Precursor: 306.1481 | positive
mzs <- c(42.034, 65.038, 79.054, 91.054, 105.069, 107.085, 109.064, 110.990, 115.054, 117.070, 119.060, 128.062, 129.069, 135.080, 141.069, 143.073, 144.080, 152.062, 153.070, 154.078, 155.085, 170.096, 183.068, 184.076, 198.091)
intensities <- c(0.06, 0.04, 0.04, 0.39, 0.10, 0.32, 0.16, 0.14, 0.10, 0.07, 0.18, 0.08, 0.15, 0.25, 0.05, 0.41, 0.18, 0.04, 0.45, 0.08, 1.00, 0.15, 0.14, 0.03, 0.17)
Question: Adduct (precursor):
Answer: [M+H]+
Question: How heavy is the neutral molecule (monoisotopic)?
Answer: 305.1416
Question: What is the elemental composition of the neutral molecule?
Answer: C20H19NO2
Question: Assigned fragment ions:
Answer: 144.080 C10H10N+, 143.073 C10H9N+, 135.080 C9H11O+, 107.085 C8H11+, 91.054 C7H7+
Question: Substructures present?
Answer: amide, benzene ring
Question: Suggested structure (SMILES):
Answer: Cc1ccc(OC(C)C(=O)Nc2cccc3ccccc23)cc1
Question: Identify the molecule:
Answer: 2-(4-methylphenoxy)-N-(1-naphthyl)propanamide
Question: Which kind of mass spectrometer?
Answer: Orbitrap ID-X
Question: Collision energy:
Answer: NCE 60%
